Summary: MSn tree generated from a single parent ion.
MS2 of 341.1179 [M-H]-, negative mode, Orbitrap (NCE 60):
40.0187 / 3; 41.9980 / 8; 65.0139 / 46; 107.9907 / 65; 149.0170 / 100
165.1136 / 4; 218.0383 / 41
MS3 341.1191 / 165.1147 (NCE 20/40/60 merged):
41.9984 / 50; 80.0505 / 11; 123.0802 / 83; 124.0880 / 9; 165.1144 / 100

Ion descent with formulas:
C16H17N6OS-, minus C8H4N2OS gives C8H13N4-
1. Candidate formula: C16H18N6OS
2. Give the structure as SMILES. CC(C)c1nnc2n1CCN(C(=O)c1cc(-c3cccs3)[nH]n1)C2
3. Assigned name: 5-[3-(PROPAN-2-YL)-5H,6H,7H,8H-[1,2,4]TRIAZOLO[4,3-A]PYRAZINE-7-CARBONYL]-3-(THIOPHEN-2-YL)-1H-PYRAZOLE
